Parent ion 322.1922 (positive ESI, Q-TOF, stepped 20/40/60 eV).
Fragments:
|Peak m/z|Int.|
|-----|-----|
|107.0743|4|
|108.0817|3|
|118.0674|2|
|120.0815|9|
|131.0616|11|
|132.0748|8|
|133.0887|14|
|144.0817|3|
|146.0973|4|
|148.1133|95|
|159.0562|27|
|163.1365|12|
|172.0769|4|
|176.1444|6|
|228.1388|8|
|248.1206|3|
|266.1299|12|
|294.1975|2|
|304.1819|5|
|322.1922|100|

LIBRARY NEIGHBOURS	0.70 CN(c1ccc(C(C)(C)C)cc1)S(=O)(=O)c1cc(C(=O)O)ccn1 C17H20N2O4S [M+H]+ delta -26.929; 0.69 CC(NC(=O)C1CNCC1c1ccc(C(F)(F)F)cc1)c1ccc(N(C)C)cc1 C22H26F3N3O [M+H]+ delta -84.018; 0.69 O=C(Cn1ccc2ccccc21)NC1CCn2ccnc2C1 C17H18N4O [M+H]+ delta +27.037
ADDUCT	[M+H]+
FORMULA	C20H23N3O
PRECURSOR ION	C20H24N3O+
FRAGMENTS	266.1299 C16H16N3O+; 159.0562 C9H7N2O+; 148.1133 C10H14N+
SMILES	CN(Cc1cc(=O)n2ccccc2n1)c1ccc(C(C)(C)C)cc1
